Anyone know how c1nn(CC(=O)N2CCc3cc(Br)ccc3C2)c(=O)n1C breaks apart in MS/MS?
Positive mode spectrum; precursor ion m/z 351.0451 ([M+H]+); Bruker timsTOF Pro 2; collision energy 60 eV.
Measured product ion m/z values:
112.051 100
116.063 39
115.055 18
133.089 9
118.079 9
144.081 8
128.062 8
145.088 6
